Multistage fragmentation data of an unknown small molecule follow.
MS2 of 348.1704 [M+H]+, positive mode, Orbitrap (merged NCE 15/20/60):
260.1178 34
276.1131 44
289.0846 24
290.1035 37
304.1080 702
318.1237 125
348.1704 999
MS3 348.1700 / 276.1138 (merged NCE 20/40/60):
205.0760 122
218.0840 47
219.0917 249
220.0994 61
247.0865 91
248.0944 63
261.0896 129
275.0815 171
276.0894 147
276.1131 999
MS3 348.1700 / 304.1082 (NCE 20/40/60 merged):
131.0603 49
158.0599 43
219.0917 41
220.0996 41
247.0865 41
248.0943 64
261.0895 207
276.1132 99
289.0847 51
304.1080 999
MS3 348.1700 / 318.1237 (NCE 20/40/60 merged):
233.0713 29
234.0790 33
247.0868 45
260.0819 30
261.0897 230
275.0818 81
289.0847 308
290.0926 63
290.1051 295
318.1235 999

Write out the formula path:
C21H22N3O2+, minus C4H8O gives C17H14N3O+
C21H22N3O2+, minus C3H8 gives C18H14N3O2+
C21H22N3O2+, minus C2H6 gives C19H16N3O2+
Write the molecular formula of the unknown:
C21H21N3O2
Class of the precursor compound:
Coumarins and derivatives
Canonical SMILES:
CCN(CC)c1ccc2cc(-c3nc4ccccc4n3C)c(=O)oc2c1
Chemical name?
Coumarin 30
